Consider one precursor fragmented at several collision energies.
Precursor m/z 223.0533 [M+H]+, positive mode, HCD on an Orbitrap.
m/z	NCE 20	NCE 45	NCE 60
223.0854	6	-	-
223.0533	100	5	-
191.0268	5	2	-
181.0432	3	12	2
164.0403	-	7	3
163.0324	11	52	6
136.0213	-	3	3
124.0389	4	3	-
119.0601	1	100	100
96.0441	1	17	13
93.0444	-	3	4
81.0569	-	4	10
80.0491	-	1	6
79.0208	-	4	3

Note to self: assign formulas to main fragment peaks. 181.0432 C8H9N2OS+, 163.0324 C8H7N2S+
Molecular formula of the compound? C10H10N2O2S
Structure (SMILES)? Cc1cc(C)c2c(N)c(C(=O)O)sc2n1
